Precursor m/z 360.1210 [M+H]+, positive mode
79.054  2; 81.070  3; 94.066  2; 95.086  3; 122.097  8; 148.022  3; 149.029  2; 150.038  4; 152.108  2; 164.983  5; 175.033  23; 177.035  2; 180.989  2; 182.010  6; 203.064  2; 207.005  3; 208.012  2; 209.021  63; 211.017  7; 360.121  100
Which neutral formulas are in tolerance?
C18H21N3OS2 (+3.1 ppm), C12H23F2N3O3S2 (-3.2 ppm), C15H17N7O2S (-7.6 ppm), C13H21F3NO5P (+7.7 ppm); 91 CHNOPSFCl formulas within 10 ppm
Neutral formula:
C18H21N3OS2
Determine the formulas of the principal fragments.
209.021 C9H9N2S2+, 175.033 C9H7N2S+, 122.097 C8H12N+
Assigned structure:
N#CC1(CCCSc2ncnc3sc4c(c23)CCC4)CCOCC1
Instrument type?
Bruker timsTOF Pro 2
Energy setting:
stepped 20/40/60 eV
CCS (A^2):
184.3
